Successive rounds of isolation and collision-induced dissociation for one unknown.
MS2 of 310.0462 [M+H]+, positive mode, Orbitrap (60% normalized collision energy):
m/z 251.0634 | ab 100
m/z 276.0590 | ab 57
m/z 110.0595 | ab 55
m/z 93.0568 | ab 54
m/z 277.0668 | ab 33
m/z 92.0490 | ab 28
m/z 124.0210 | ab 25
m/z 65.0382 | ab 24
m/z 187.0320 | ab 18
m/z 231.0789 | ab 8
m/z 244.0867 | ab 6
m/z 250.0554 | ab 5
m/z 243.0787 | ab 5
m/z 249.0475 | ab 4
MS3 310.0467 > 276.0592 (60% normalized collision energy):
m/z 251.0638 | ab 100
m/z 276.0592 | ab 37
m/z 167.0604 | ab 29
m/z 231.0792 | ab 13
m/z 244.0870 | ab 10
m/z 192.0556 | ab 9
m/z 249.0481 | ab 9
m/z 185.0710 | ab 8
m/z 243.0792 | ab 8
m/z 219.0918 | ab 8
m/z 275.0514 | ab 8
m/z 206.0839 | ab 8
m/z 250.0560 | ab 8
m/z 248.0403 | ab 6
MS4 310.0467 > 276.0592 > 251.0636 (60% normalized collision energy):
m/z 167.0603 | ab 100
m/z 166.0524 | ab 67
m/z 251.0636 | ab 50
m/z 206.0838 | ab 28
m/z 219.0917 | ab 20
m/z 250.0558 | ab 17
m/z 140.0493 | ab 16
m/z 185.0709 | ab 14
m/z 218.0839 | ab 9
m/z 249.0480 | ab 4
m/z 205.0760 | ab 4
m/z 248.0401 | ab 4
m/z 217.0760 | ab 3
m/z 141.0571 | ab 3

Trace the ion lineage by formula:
C16H12N3S2+ -(H2S)-> C16H10N3S+
Give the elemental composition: C16H11N3S2. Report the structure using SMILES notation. c1(CSc2nc(-c3cccs3)ccc2C#N)ccccn1. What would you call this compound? 2-[(2-pyridinylmethyl)sulfanyl]-6-(2-thienyl)nicotinonitrile.
